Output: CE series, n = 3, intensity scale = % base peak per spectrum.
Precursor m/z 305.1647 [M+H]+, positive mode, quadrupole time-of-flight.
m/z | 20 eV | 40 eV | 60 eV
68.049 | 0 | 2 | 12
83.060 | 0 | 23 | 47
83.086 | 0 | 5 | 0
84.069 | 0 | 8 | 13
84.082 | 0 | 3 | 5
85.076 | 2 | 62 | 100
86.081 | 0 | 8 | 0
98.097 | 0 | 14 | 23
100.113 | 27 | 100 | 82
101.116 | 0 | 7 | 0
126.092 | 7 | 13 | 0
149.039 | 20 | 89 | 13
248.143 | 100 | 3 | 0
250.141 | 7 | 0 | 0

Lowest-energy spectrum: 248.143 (C10H22N3O2S+) on top. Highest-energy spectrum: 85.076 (C4H9N2+) on top.
1. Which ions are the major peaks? 248.143 C10H22N3O2S+, 100.113 C6H14N+, 98.097 C6H12N+, 85.076 C4H9N2+, 84.069 C4H8N2+, 83.060 C4H7N2+, 68.049 C4H6N+
2. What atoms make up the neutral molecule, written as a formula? C12H24N4O3S
3. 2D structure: CNC(=O)N1CCN(S(=O)(=O)N2CCC(C)CC2)CC1
